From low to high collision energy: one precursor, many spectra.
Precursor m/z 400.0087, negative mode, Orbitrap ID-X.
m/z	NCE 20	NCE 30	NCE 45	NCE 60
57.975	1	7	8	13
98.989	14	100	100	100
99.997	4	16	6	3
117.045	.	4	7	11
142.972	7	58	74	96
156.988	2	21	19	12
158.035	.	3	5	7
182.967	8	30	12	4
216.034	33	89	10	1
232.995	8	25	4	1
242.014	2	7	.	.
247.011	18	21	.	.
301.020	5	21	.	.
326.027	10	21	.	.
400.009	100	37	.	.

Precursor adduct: [M-H]-. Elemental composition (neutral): C17H12ClN5OS2. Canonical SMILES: n1ncn2nc(-c3ccc(NC(=O)CSc4ccc(Cl)cc4)cc3)sc12.
